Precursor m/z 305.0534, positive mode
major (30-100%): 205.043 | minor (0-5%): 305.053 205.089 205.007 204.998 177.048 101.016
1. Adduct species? [M+H]+
2. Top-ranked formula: C13H12N4OS2
3. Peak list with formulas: 205.043 C10H9N2OS+
4. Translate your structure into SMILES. s1ccnc1NC(=O)CSc1nc(C)cc(C)c1C#N
5. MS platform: Orbitrap ID-X
6. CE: NCE 15%
